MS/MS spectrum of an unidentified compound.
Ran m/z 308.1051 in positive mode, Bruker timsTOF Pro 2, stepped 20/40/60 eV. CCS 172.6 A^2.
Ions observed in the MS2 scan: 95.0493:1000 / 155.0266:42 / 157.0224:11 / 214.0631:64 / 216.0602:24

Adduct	[M+H]+
Formula	C16H18ClNO3
Smiles	C(c1ccc(C)o1)N(C)C(=O)Cc1ccc(Cl)c(OC)c1
